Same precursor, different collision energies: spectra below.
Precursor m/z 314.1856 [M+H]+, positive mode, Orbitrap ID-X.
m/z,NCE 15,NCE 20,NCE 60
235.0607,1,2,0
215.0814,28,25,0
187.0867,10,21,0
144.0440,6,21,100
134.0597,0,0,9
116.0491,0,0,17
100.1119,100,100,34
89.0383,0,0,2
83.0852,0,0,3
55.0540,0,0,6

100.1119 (C6H14N+) is most intense at low collision energy but is overtaken by 144.0440 (C9H6NO+) at high collision energy.
1. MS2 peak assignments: 215.0814 C12H11N2O2+, 187.0867 C11H11N2O+, 144.0440 C9H6NO+, 116.0491 C8H6N+, 100.1119 C6H14N+
2. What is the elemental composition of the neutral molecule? C18H23N3O2
3. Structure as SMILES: CC(NC(=O)c1cc2ccccn2c1)C(=O)N1CCCCC1C
